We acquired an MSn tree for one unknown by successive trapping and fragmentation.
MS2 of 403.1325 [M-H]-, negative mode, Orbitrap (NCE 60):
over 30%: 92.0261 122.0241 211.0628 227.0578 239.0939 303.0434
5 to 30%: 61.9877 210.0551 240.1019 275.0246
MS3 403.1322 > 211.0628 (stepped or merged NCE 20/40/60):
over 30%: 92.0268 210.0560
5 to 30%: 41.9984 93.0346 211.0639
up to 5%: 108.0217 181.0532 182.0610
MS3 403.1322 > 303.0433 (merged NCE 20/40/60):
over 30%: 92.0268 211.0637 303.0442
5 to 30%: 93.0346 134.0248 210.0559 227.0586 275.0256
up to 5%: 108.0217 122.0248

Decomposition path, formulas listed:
C20H23N2O5S- -(C6H12O)-> C14H11N2O4S-
Suggest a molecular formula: C20H24N2O5S
Translate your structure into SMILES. CCOc1cccc(C(=O)Nc2ccc(S(=O)(=O)NCC3CCCO3)cc2)c1
